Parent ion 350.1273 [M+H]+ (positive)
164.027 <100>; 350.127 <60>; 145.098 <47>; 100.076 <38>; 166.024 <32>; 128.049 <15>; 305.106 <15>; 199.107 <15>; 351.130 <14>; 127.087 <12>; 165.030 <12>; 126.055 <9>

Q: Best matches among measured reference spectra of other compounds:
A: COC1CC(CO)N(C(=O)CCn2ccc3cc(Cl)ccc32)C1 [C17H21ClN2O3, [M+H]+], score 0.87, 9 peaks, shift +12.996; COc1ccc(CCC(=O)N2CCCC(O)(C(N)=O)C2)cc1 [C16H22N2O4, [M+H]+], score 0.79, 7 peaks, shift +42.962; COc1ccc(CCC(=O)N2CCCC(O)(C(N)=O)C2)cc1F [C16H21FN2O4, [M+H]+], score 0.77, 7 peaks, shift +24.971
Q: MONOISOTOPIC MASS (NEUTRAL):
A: 349.1193
Q: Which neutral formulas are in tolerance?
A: C17H20ClN3O3 (+2.0 ppm), C13H24ClF3NO2P (+4.3 ppm), C11H21ClN7O2P (+5.0 ppm); 81 CHNOPSFCl formulas within 10 ppm
Q: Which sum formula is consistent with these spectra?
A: C17H20ClN3O3
Q: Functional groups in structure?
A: amide, alcohol, benzene ring, indole, piperidine, aryl chloride
Q: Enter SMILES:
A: NC(=O)C1(O)CCCN(C(=O)CCn2ccc3cc(Cl)ccc32)C1
Q: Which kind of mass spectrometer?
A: Bruker timsTOF Pro 2
Q: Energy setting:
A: stepped 20/40/60 eV
Q: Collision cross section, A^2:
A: 174.7
